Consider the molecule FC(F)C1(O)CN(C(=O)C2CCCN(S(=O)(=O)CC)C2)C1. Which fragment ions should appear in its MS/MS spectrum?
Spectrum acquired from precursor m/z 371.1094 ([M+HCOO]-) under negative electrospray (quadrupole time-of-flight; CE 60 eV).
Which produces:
63.963:8[O2S-] 79.982:19[H2NO2S-] 93.016:100[C3H3F2O-] 123.033:14 124.077:11[C7H10NO-] 127.089:20[C6H11N2O-] 133.078:7 134.063:7[C5H9FNO2-] 148.044:6[C5H10NO2S-] 148.057:8 181.135:9 202.055:11
CCS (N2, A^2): 176.7
